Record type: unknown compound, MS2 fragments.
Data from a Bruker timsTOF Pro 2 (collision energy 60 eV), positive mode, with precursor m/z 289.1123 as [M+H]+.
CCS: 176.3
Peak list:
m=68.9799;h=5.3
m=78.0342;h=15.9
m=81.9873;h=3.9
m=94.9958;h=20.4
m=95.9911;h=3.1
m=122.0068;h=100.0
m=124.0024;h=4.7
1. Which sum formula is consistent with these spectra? C14H16N4OS
2. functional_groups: aniline nitrogen; nitrile; thiophene
3. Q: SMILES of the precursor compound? N#Cc1csc(CNc2nnc(CC3CCCC3)o2)c1
